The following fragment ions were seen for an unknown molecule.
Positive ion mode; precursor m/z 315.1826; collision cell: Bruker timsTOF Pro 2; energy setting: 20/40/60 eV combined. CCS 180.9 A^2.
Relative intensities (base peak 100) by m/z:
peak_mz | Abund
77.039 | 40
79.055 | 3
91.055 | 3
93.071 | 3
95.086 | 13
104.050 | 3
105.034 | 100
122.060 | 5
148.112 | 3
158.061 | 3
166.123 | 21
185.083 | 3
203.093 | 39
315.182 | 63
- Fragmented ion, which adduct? [M+H]+
- What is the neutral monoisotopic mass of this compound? 314.1743
- Exercise: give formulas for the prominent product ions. 203.093 C10H11N4O+; 122.060 C7H8NO+; 105.034 C7H5O+; 95.086 C7H11+; 77.039 C6H5+
- Diagnostic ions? 105.034 = benzoyl; 77.039 = phenyl
- Assigned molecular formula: C17H22N4O2
- From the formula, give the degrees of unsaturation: 9
- Which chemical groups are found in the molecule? amide; alcohol; benzene ring
- Structure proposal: c1cccc(C(=O)NCc2cn(C3CCCCCC3O)nn2)c1
